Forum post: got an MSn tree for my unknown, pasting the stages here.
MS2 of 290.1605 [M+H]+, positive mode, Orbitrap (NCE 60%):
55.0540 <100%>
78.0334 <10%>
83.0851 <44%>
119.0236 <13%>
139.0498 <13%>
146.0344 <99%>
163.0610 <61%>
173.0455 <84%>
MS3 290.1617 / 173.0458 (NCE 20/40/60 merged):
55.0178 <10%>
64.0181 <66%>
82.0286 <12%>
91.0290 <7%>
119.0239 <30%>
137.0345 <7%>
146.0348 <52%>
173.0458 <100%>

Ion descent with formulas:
C14H20N5O2+, minus C6H15NO gives C8H5N4O+
Q: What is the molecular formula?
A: C14H19N5O2
Q: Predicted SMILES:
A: CC(C)(O)C(C)(C)NC(=O)c1ccc(-n2cncn2)nc1
